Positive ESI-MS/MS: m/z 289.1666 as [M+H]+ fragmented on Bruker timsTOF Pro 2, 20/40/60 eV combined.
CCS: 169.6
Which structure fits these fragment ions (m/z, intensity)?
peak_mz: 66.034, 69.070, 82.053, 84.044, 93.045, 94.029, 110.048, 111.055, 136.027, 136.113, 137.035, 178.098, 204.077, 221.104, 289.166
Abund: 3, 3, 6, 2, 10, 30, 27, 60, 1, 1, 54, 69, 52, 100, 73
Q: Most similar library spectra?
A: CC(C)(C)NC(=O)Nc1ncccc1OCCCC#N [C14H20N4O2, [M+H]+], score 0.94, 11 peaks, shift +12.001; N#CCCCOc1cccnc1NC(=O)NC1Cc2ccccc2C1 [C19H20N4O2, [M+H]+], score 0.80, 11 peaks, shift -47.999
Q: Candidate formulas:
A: C15H20N4O2 (+2.4 ppm), C13H25N2O3P (-3.3 ppm), C12H24N4O2S (-9.3 ppm); 15 CHNOPSFCl formulas within 10 ppm
Q: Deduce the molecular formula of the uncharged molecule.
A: C15H20N4O2
Q: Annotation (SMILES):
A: CC1(NC(=O)Nc2ncccc2OCCCC#N)CCC1
